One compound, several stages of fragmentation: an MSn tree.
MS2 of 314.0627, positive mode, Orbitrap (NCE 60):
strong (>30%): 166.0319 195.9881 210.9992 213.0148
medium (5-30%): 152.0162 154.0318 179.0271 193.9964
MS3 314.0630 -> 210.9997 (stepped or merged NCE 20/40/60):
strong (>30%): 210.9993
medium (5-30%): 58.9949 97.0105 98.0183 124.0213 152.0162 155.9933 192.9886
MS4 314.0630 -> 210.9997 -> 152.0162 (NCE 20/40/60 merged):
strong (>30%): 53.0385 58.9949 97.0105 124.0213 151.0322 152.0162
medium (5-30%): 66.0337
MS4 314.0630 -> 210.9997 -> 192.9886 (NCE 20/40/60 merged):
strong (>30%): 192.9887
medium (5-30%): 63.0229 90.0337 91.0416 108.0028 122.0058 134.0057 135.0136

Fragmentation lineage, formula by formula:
C12H16N3O3S2+ -(C4H9NO2)-> C8H7N2OS2+ -(CHNS)-> C7H6NOS+
C12H16N3O3S2+ -(C4H9NO2)-> C8H7N2OS2+ -(H2O)-> C8H5N2S2+
Question: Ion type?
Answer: [M+H]+
Question: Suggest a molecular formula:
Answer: C12H15N3O3S2
Question: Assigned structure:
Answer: CCOC(=O)CSc1nc2sc(C)c(C)c2c(=O)n1N
